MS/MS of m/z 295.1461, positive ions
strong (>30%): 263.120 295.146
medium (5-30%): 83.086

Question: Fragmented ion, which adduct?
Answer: [M+H]+
Question: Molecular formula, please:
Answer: C15H19FN2O3
Question: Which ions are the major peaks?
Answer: 263.120 C14H16FN2O2+; 83.086 C6H11+
Question: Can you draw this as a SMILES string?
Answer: COC(=O)Nc1cc(NC(=O)C2(C)CCCC2)ccc1F
Question: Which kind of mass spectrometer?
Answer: Bruker timsTOF Pro 2
Question: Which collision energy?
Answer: 20 eV
Question: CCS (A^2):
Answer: 170.0
